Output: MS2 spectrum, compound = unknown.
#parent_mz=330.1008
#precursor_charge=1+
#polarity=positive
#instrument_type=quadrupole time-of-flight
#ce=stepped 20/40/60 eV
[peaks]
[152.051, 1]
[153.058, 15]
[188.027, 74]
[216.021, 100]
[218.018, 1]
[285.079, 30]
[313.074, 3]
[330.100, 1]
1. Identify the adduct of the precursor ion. [M+H]+
2. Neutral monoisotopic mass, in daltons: 329.0931
3. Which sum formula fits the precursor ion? C17H17ClN3O2+
4. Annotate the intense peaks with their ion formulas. 285.079 C16H14ClN2O+, 216.021 C12H7ClNO+, 188.027 C11H7ClN+
5. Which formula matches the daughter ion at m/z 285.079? C16H14ClN2O+
6. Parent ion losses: CH3NO (formamide (or NH3 + CO)) to 285.079
7. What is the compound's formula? C17H16ClN3O2
8. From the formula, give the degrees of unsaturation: 11
9. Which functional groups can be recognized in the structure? amide; benzene ring; pyridine; pyrrolidine; aryl chloride
10. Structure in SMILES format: NC(=O)C1CCCN1C(=O)c1cc(-c2ccccn2)ccc1Cl
